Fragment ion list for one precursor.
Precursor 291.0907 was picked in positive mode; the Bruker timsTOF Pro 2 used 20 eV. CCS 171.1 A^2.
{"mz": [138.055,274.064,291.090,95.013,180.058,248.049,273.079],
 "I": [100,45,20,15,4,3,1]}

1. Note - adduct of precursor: [M+H]+
2. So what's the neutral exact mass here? 290.0822
3. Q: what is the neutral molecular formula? C15H15ClN2O2
4. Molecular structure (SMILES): O=C(c1ccoc1)N1CCNC(c2cccc(Cl)c2)C1
5. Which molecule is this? 3-(3-chlorophenyl)-1-(furan-3-carbonyl)piperazine
